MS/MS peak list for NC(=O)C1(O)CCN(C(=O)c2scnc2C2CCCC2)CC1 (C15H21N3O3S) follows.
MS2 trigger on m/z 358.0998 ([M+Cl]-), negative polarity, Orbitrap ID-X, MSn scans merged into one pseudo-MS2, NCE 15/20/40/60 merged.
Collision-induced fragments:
strong (>30%): 171.0118 274.0383 358.0991
medium (5-30%): 72.0090 180.0124 186.0229 322.1222
